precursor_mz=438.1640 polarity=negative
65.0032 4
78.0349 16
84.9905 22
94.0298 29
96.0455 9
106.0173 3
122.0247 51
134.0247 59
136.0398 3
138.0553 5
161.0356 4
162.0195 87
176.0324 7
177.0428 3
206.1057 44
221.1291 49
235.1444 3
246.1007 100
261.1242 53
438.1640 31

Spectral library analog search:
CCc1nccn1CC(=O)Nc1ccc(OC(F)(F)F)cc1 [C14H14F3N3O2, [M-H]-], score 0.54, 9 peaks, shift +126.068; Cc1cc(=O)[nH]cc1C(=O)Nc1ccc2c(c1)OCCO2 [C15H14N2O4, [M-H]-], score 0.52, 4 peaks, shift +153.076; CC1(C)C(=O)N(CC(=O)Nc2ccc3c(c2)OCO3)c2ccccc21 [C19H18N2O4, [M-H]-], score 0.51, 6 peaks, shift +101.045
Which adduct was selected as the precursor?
[M-H]-
Neutral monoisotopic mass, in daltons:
439.1719
Composition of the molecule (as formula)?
C21H24F3N3O4
How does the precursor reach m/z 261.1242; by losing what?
C7H6F3NO
Give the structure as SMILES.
COc1cn(CC(=O)Nc2ccc(OC(F)(F)F)cc2)c(CN2CCCCC2)cc1=O
Instrument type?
Orbitrap ID-X, MSn scans merged into one pseudo-MS2
Collision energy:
merged NCE 20/40/45/60
